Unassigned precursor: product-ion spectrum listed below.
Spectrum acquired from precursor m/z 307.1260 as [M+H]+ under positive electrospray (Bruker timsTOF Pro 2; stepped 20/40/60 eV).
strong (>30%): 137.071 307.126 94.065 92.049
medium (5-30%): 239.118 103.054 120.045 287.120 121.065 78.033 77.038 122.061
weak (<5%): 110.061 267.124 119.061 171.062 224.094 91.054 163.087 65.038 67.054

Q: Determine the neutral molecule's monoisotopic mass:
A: 306.1180
Q: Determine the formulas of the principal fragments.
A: 239.118 C15H15N2O+, 137.071 C7H9N2O+, 103.054 C8H7+, 94.065 C6H8N+, 92.049 C6H6N+
Q: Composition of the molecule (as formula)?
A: C16H16F2N2O2
Q: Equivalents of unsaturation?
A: 9
Q: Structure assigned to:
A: N-{1-[4-(difluoromethoxy)phenyl]ethyl}-6-methylpyridine-3-carboxamide
Q: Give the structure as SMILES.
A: Cc1ccc(C(=O)NC(C)c2ccc(OC(F)F)cc2)cn1
